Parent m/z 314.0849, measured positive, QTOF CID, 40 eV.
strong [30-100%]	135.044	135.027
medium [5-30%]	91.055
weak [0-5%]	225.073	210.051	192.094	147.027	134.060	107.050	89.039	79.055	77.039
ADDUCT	[M+H]+
NEUTRAL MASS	313.0773
FRAGMENTS	135.044 C8H7O2+, 135.027 C8H7S+, 134.060 C8H8NO+, 107.050 C7H7O+, 91.055 C7H7+
DIAGNOSTIC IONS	91.055 = benzyl/tropylium; 77.039 = phenyl
FORMULA	C17H15NO3S
RDBE	11
SMILES	O=C(O)c1cccc(CNC(=O)C2CSc3ccccc32)c1
